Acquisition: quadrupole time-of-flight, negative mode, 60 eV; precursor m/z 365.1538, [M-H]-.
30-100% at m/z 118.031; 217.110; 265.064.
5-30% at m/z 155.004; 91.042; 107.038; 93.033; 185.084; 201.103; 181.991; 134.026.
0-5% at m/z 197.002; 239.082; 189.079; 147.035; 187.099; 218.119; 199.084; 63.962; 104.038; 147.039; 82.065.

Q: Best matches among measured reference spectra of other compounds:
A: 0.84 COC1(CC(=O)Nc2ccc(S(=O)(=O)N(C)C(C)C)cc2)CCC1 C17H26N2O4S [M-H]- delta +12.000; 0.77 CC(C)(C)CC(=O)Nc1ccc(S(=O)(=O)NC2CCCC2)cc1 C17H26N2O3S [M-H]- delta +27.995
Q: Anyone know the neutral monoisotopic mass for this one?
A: 366.1613
Q: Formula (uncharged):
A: C18H26N2O4S
Q: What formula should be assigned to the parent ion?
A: C18H25N2O4S-
Q: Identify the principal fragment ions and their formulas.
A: 217.110 C13H15NO2-; 155.004 C6H5NO2S-; 118.031 C7H4NO-
Q: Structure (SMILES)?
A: COC1(CC(=O)Nc2ccc(S(=O)(=O)NC3CCCC3)cc2)CCC1
Q: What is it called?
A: N-[4-(cyclopentylsulfamoyl)phenyl]-2-(1-methoxycyclobutyl)acetamide
